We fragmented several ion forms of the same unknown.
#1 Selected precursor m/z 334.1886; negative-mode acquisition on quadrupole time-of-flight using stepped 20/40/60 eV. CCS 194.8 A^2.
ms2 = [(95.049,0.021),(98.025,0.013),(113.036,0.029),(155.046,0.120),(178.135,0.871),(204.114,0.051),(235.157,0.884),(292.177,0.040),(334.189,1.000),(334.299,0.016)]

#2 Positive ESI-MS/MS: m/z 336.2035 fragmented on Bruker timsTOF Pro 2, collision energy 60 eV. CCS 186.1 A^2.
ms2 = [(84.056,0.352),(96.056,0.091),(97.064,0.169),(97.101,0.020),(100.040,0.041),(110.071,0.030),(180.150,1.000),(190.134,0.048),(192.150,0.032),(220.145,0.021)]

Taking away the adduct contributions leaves 335.1959 from 334.1886 as [M-H]-; 335.1962 from 336.2035 as [M+H]+.
formula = C16H25N5O3
fragments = from the [M-H]- precursor, 292.177 C14H22N5O2-, 235.157 C12H19N4O-, 204.114 C11H14N3O-, 178.135 C10H16N3-, 155.046 C6H7N2O3-
smiles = CC(=O)NCC(=O)NCC(=O)Nc1cc(CC2CCCCC2)n[nH]1
